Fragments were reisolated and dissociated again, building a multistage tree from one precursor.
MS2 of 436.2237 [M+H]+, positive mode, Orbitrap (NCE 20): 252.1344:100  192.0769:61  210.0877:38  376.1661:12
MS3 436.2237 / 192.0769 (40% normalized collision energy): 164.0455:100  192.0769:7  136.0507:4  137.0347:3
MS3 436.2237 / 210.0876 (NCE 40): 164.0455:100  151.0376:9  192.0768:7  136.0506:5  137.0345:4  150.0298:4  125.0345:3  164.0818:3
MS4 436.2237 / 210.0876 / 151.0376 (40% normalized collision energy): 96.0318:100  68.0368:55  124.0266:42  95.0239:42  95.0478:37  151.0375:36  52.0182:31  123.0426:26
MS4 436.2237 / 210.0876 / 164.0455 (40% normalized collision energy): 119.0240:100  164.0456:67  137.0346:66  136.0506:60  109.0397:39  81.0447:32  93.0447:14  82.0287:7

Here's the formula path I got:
C25H30N3O4+, minus C16H20O2 gives C9H10N3O2+
C25H30N3O4+, minus C16H18O gives C9H12N3O3+, minus C3H7O gives C6H5N3O2+
C25H30N3O4+, minus C16H18O gives C9H12N3O3+, minus C2H6O gives C7H6N3O2+
formula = C25H29N3O4
smiles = C(COC(C)C)CN1CC2=C(C1=O)C(c1ccc(OCc3ccccc3)cc1)NC(=O)N2
name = 4-(4-(benzyloxy)phenyl)-6-(3-isopropoxypropyl)-3,4,6,7-tetrahydro-1H-pyrrolo(3,4-d)pyrimidine-2,5-dione
